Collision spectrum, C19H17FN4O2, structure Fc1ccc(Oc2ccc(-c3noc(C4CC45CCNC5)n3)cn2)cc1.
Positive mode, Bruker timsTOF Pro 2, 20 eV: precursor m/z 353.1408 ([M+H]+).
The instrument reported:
strong (>30%): 124.0763 230.0731 [C12H9FN3O+] 353.1416 [C19H18FN4O2+]
medium (5-30%): 68.0497 [C4H6N+] 70.0653 [C4H8N+] 284.0831 [C15H11FN3O2+] 324.1145 [C18H15FN3O2+]
weak (<5%): 96.0811 [C6H10N+]
